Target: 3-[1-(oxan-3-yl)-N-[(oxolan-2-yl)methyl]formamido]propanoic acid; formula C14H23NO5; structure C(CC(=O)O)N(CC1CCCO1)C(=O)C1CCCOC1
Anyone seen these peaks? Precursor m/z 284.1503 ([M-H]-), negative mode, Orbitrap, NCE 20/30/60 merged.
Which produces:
[41.998,16%] <CNO->
[98.061,11%] <C5H8NO->
[99.045,3%] <C5H7O2->
[128.072,31%] <C6H10NO2->
[172.097,24%] <C8H14NO3->
[182.118,7%] <C10H16NO2->
[212.128,100%] <C11H18NO3->
[284.150,35%] <C14H22NO5->
